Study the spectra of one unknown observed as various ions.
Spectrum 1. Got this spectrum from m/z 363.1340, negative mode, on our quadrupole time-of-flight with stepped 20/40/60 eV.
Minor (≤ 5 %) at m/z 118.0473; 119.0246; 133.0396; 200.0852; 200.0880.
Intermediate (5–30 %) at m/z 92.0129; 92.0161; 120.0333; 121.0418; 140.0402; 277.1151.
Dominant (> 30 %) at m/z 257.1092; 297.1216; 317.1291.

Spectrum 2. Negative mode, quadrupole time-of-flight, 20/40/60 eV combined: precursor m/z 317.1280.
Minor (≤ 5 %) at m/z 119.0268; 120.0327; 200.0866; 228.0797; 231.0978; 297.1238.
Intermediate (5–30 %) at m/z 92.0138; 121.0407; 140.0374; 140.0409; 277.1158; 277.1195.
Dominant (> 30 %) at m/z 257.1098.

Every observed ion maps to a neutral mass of 318.1358 from 363.1340 as [M+HCOO]-, 318.1353 from 317.1280 as [M-H]-.
- Based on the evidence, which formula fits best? C15H18F4N2O
- Product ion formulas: from the [M-H]- precursor, 277.1158 C15H15F2N2O-, 257.1098 C15H14FN2O-, 140.0409 C6H5FN2O-, 92.0138 C5H2NO-
- Best-matching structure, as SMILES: Cc1cc(F)ccc1CCNC(=O)C1CNCC1C(F)(F)F
